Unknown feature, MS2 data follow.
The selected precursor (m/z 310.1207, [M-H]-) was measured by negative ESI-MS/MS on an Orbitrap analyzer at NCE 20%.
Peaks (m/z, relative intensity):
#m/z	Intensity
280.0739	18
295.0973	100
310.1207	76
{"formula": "C17H17N3O3", "smiles": "COc1cc(Nc2ncnc3ccccc23)cc(OC)c1OC"}
